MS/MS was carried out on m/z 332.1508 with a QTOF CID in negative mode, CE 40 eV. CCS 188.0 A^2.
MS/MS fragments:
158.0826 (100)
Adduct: [M-H]-
Candidate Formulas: C19H27NS2 (-1.2 ppm), C18H23NO5 (+1.4 ppm), C16H28FNOS2 (-4.7 ppm), C8H25Cl2N9O (+6.5 ppm), C11H23F4N5S (-8.9 ppm); 37 CHNOPSFCl formulas within 10 ppm
Formula: C18H23NO5
Fragments: 158.0826 C7H12NO3-
Smiles: O=C(O)CN(C(=O)Cc1ccc2c(c1)CCCO2)C1CCOCC1
